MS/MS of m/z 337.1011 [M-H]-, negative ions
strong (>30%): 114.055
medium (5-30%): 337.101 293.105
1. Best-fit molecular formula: C16H16F2N2O4
2. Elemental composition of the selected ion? C16H15F2N2O4-
3. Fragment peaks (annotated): 293.105 C15H15F2N2O2-, 114.055 C5H8NO2-
4. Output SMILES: O=C(O)C1CCCN1C(=O)C1CCN(c2ccc(F)c(F)c2)C1=O
5. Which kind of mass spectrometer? Bruker timsTOF Pro 2
6. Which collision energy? 20 eV
7. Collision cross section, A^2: 191.0
